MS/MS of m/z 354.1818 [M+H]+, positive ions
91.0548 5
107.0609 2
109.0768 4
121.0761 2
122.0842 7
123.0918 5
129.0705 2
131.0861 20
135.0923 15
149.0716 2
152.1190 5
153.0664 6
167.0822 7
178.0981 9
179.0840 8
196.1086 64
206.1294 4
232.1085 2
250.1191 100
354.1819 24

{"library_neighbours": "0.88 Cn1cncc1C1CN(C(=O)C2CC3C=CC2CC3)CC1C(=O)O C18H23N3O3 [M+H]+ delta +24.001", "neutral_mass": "353.1739", "formula": "C20H23N3O3", "groups": "carboxylic acid, amide, benzene ring, pyrrolidine, imidazole", "smiles": "Cn1cncc1C1CN(C(=O)C2CC(c3ccccc3)C2)CC1C(=O)O", "instrument": "Bruker timsTOF Pro 2", "collision_energy": "40 eV", "ccs": "178.8"}
